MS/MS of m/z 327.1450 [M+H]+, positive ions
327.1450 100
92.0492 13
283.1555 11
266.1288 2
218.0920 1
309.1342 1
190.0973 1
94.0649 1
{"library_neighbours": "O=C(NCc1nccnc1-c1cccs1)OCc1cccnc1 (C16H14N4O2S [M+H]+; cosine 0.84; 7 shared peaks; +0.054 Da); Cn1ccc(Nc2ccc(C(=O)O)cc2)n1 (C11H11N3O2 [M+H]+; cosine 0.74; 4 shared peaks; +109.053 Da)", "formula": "C17H18N4O3", "groups": "lactam, carbamate, pyridine", "smiles": "c1cnc(N2CCCC2=O)cc1CNC(=O)OCc1cccnc1", "instrument": "Orbitrap ID-X", "collision_energy": "NCE 20%"}
